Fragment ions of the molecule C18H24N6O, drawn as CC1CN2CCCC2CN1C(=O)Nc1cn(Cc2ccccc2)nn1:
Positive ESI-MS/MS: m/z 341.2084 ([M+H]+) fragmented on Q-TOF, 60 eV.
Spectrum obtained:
{"peak_mz": [84.082,91.055,96.081,112.113,124.113,139.124,141.139],
 "abundance": [104,999,71,26,404,97,379],
 "label": ["C5H10N+","C7H7+","C6H10N+","C7H14N+","C8H14N+","C8H15N2+","C8H17N2+"]}
Collision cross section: 184.5
